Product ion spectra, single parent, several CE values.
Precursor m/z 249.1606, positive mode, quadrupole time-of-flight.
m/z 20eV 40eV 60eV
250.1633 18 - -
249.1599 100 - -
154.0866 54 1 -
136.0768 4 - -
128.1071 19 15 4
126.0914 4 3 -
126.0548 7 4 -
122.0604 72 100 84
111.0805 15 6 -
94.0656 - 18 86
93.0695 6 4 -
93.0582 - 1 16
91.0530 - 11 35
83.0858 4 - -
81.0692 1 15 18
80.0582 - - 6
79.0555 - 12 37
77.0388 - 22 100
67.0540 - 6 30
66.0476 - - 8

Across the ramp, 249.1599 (C14H21N2O2+) is the base peak at the low end and 77.0388 (C6H5+) at the high end.
1. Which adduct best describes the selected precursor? [M+H]+
2. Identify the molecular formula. C14H20N2O2
3. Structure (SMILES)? Cc1cc(C)c(C(=O)N2CCC3(CCOC3)C2)[nH]1
